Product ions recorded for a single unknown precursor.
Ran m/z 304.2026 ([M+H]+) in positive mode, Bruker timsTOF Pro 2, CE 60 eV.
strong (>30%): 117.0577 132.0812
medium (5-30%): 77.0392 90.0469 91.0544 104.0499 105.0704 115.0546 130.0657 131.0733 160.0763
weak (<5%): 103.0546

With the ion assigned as [M+H]+, the free molecule has mass 304.2026 - 1.0073 = 303.1953.
Entry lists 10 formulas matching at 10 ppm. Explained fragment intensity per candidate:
C17H25N3O2 +2.1 ppm, 98%
C10H22FN9O +7.2 ppm, 62%
C12H23F2N7 -9.8 ppm, 62%
Highest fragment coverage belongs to C17H25N3O2, which deviates by +2.1 ppm and has RDBE 7.
Consistent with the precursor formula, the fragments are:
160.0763 C10H10NO+, loss of C7H16N2O
132.0812 C9H10N+, loss of C8H16N2O2
131.0733 C9H9N+, loss of C8H17N2O2
130.0657 C9H8N+, loss of C8H18N2O2
117.0577 C8H7N+, loss of C9H19N2O2
115.0546 C9H7+, loss of C8H19N3O2
104.0499 C7H6N+, loss of C10H20N2O2
Substructures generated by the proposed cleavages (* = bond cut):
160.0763 *C(=O)c1ccc(C2CC2)nc1C
132.0812 *c1ccc(C2CC2)nc1C
131.0733 *c1ccc(C2CC2)nc1C
130.0657 *c1ccc(C2CC2)nc1C
Here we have 6-cyclopropyl-2-methyl-N-[1-(morpholin-4-yl)propan-2-yl]pyridine-3-carboxamide, C17H25N3O2, whose SMILES is c1(C2CC2)ccc(C(=O)NC(C)CN2CCOCC2)c(C)n1.
